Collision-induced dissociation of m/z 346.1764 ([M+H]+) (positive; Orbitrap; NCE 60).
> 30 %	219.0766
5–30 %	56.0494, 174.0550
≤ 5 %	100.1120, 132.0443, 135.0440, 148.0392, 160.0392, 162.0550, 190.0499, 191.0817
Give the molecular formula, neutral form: C18H23N3O4. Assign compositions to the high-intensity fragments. 219.0766 C11H11N2O3+, 174.0550 C10H8NO2+, 56.0494 C3H6N+. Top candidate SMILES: CC1CCN(C(=O)CN2CCN(c3ccc4c(c3)OCO4)C2=O)CC1.
